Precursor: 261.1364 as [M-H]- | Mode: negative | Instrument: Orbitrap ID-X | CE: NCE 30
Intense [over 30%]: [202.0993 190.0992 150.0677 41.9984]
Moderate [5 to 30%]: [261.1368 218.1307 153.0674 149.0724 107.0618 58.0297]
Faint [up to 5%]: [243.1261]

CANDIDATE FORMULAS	C10H19FN4O3 (-1.7 ppm), C13H18N4O2 (+2.7 ppm), C11H23N2O3P (-3.6 ppm), C12H23ClN2O2 (-4.3 ppm), C13H26OS2 (+4.5 ppm)
FORMULA	C13H18N4O2
SMILES	C(C(N)=O)C1(NC(=O)c2cnc(C)nc2C)CCC1
